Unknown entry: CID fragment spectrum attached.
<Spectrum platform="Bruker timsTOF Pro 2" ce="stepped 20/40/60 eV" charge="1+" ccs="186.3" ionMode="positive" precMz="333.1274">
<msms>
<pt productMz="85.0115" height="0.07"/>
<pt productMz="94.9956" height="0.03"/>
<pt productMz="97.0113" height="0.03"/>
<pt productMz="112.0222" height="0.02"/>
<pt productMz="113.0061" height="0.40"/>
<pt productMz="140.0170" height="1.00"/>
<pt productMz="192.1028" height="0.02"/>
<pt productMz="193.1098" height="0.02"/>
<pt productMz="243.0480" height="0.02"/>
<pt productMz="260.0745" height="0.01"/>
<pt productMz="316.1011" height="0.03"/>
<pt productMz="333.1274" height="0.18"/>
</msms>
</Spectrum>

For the [M+H]+ case the neutral comes to 333.1274 - 1.0073 = 332.1201 Da.
73 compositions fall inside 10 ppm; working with C17H20N2O3S (+2.0 ppm; RDBE 9).
Given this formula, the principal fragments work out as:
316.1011 C17H18NO3S+, loss of ammonia (H3N)
140.0170 C6H6NOS+, loss of C11H15NO2
113.0061 C5H5OS+, loss of C12H16N2O2
97.0113 C5H5S+, loss of C12H16N2O3
85.0115 C4H5S+, loss of C13H16N2O3
Putative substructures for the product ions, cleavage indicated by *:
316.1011 *C(=O)c1csc(CN2CCOC(c3cccc(OC)c3)C2)c1
140.0170 *Cc1cc(C(N)=O)cs1
113.0061 *C(=O)c1csc(*)c1
97.0113 *Cc1cc(*)cs1
Record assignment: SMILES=COc1cccc(C2CN(Cc3cc(C(N)=O)cs3)CCO2)c1; formula=C17H20N2O3S
